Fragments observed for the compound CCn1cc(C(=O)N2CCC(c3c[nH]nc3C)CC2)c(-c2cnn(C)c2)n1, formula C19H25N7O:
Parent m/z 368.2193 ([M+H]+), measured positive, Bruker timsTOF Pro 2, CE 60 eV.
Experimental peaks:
- Abundant: 148.051; 175.062
- Less abundant: 95.061; 119.061; 120.056; 132.056; 134.035; 160.038; 203.093
- Low abundance: 107.025; 108.056; 121.040; 149.071; 162.067; 176.082
CCS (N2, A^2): 196.5
